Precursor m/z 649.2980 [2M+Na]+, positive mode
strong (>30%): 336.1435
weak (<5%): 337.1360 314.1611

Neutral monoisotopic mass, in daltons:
313.1539
What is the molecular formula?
C16H19N5O2
Instrument:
Bruker timsTOF Pro 2
CE:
stepped 20/40/60 eV
CCS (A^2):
250.4
